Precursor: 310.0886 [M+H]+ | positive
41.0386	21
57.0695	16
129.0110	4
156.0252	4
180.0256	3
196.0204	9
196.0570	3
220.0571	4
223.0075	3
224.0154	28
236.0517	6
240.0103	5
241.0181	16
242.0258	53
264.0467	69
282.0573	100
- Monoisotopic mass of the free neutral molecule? 309.0813
- Top-ranked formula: C15H13F2NO4
- Which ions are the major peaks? 282.0573 C13H10F2NO4+, 264.0467 C13H8F2NO3+, 241.0181 C10H5F2NO4+, 224.0154 C10H4F2NO3+, 41.0386 C3H5+
- SMILES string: CCOC(=O)c1cn2c3c(c(F)c(F)cc3c1=O)OCC2C
- Which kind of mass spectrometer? Orbitrap ID-X
- Which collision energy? NCE 60
